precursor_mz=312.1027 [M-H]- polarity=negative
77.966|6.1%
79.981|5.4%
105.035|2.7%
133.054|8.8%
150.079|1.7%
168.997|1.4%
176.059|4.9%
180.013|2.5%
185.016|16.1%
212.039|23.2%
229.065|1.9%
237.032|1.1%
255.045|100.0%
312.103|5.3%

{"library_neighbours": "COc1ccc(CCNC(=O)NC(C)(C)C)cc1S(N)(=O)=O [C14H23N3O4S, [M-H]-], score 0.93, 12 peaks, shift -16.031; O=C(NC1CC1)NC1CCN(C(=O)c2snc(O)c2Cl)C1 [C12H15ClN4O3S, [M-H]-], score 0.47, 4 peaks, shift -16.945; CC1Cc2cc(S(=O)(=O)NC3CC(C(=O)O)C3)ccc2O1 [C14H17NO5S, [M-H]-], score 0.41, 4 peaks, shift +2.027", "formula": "C13H19N3O4S", "rdbe": "6", "smiles": "C=CCNC(=O)NCCc1ccc(OC)c(S(N)(=O)=O)c1", "name": "1-[2-(4-methoxy-3-sulfamoylphenyl)ethyl]-3-(prop-2-en-1-yl)urea", "instrument": "Bruker timsTOF Pro 2", "collision_energy": "20/40/60 eV combined", "ccs": "167.3"}
